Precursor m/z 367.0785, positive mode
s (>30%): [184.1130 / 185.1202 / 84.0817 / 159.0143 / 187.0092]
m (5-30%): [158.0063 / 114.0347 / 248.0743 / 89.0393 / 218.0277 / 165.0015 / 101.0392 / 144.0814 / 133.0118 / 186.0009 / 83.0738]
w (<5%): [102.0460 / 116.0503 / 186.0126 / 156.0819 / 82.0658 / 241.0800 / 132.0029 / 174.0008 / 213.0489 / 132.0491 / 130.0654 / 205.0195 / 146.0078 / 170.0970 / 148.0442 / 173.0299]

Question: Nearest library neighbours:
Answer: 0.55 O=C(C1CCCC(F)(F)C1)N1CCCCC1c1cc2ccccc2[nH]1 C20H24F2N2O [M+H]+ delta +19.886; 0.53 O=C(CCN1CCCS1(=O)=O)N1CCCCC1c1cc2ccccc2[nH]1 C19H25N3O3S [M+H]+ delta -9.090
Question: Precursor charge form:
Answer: [M+H]+
Question: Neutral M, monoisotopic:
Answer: 366.0708
Question: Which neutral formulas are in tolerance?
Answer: C16H18N2O4S2 (+1.2 ppm), C12H14F3N4O4P (+2.0 ppm), C13H22ClF3O2S2 (+2.8 ppm), C16H21ClF2OS2 (+6.0 ppm), C15H11N8O2P (-8.3 ppm); 156 CHNOPSFCl formulas within 10 ppm
Question: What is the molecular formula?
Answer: C16H18N2O4S2
Question: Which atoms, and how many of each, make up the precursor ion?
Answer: C16H19N2O4S2+
Question: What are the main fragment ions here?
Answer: 218.0277 C11H8NO2S+, 158.0063 C9H4NS+, 84.0817 C5H10N+
Question: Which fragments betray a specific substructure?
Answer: 84.0817 = tetrahydropyridinium (piperidine type)
Question: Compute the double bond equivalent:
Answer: 9
Question: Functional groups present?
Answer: ester; methoxy; sulfonamide; benzene ring; piperidine; thiazole
Question: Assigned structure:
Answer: COC(=O)c1nc(-c2ccc(S(=O)(=O)N3CCCCC3)cc2)cs1
Question: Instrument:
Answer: Bruker timsTOF Pro 2
Question: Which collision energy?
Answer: 60 eV
Question: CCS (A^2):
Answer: 191.4
